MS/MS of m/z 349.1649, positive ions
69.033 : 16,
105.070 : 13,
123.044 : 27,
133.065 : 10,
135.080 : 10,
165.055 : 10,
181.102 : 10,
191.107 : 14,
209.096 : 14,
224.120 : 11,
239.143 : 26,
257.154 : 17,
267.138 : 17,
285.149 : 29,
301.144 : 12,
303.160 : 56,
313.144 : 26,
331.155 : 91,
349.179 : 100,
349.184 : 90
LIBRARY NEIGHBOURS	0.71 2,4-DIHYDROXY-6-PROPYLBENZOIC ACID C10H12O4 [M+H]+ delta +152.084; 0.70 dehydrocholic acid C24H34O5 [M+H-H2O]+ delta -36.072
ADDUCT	[M+H]+
CANDIDATE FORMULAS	C19H24O6 (+1.0 ppm), C16H25FO7 (-2.3 ppm), C14H25ClN4O4 (+3.4 ppm), C14H25ClF4N2O (-4.4 ppm); 34 CHNOPSFCl formulas within 5 ppm
FORMULA	C19H24O6
FRAGMENTS	331.155 C19H23O5+; 303.160 C18H23O4+; 285.149 C18H21O3+
NAME	Eurycomalactone
SMILES	CC1=CC(=O)C(O)C2(C)C1CC(=O)C1(C)C3C(=O)OC(C3C)C(O)C12
REPORTED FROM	Eurycoma longifolia
INSTRUMENT	Orbitrap ID-X
COLLISION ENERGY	NCE 20/30/60 merged
